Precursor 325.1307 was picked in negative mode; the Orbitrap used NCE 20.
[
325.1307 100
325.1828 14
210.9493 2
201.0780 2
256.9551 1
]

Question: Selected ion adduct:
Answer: [M-H]-
Question: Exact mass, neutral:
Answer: 326.1379
Question: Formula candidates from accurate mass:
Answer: C17H18N4O3 (+0.3 ppm), C10H18N10OS (-1.8 ppm), C14H22ClF3N2O (+2.1 ppm); 24 CHNOPSFCl formulas within 5 ppm
Question: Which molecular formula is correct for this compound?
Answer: C17H18N4O3
Question: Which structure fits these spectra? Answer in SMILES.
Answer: NC(=O)c1ccn(-c2ccc(NC(=O)C3CC4CCC3O4)cc2)n1
